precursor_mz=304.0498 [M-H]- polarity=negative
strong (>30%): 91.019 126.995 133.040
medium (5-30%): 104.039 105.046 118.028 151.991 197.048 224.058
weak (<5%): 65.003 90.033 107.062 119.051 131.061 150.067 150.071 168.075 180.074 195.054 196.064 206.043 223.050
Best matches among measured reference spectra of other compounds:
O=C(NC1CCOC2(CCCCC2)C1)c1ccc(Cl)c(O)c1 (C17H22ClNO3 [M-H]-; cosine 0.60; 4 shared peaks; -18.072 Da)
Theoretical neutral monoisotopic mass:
305.0567
Formulas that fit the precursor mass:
C11H15NO7S (+0.5 ppm), C14H12ClN3O3 (+1.2 ppm), C13H12N3O4P (+1.8 ppm); 62 CHNOPSFCl formulas within 10 ppm
From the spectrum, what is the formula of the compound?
C14H12ClN3O3
Can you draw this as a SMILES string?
NC(=O)Nc1ccc(NC(=O)c2c(O)cccc2Cl)cc1
Putative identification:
N-[4-(carbamoylamino)phenyl]-2-chloro-6-hydroxybenzamide
Instrument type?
Bruker timsTOF Pro 2
Collision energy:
60 eV
CCS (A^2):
169.9
